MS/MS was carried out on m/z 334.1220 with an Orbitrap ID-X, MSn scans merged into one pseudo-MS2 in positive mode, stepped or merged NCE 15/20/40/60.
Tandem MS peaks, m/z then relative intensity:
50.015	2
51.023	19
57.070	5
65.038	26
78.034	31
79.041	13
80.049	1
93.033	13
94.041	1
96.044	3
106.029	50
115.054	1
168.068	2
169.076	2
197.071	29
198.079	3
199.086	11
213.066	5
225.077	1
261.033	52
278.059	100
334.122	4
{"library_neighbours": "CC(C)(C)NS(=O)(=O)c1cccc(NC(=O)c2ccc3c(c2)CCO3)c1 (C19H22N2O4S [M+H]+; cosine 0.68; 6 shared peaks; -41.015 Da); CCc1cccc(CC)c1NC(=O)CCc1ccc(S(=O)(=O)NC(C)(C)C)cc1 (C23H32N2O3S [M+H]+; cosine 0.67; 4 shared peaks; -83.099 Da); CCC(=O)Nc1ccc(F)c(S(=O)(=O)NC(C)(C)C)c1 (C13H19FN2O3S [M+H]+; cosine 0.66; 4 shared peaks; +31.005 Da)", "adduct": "[M+H]+", "candidate_formulas": "C16H19N3O3S (0.0 ppm), C10H18F3N3O6 (-0.1 ppm), C14H13F2N7O (-0.7 ppm), C11H22F3N3OS2 (-2.7 ppm), C9H16FN9O2S (+4.7 ppm); 35 CHNOPSFCl formulas within 5 ppm", "formula": "C16H19N3O3S", "neutral_losses": "C4H8 (butene) to 278.059", "diagnostic_ions": "57.070 = butyl cation", "groups": "amide; sulfonamide; benzene ring; pyridine", "smiles": "CC(C)(C)NS(=O)(=O)c1ccc(NC(=O)c2ccncc2)cc1", "name": "N-[4-(tert-butylsulfamoyl)phenyl]pyridine-4-carboxamide"}
